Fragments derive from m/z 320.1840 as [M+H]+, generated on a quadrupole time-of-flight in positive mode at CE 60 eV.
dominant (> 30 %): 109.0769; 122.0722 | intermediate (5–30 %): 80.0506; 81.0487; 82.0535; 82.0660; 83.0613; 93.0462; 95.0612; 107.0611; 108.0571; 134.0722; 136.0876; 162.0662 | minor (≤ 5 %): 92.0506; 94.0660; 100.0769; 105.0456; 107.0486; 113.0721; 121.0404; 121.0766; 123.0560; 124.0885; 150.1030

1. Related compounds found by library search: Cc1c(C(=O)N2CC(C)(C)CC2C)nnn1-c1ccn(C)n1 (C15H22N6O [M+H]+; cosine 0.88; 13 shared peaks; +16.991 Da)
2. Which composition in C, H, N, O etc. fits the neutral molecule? C14H21N7O2
3. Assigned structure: Cc1c(C(=O)N2CC(O)C(N(C)C)C2)nnn1-c1ccn(C)n1
